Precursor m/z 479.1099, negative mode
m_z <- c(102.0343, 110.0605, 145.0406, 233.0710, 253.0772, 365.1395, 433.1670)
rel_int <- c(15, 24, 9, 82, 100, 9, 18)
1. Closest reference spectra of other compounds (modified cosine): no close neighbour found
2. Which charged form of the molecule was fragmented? [M+Cl]-
3. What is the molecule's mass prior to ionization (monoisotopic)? 444.1407
4. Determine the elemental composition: C24H25FO5S
5. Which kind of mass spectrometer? Orbitrap ID-X
6. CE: NCE 60%
